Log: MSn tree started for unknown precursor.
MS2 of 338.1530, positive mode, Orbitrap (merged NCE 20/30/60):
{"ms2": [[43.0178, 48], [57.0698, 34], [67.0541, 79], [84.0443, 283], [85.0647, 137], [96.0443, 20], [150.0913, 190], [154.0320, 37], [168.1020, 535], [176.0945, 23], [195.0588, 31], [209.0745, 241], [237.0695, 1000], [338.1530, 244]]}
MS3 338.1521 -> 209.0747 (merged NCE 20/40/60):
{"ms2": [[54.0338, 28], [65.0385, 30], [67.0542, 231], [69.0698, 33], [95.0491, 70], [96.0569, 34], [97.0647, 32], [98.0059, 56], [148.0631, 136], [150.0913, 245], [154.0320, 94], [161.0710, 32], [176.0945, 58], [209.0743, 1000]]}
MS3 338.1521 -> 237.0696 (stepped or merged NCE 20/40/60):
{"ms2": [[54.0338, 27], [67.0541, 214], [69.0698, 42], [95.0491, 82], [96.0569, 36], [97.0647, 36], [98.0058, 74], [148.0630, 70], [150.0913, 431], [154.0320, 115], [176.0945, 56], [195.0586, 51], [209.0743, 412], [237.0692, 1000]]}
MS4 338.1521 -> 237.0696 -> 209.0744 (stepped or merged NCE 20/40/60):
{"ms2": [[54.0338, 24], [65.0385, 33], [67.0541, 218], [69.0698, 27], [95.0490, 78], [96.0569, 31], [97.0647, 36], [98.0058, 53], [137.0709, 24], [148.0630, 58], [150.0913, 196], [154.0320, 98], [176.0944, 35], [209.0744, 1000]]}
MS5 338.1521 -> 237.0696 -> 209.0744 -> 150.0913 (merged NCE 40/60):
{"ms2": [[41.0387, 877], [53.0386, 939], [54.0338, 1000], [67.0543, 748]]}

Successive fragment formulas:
C16H24N3O3S+ -(C6H11NO2)-> C10H13N2OS+
C16H24N3O3S+ -(C5H11NO)-> C11H13N2O2S+ -(CO)-> C10H13N2OS+ -(CHNS)-> C9H12NO+
Question: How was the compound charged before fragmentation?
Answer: [M+H]+
Question: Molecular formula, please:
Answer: C16H23N3O3S
Question: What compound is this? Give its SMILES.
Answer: CC(C)c1cc(=O)n2c(n1)SCC2CC(=O)NCC1CCCO1
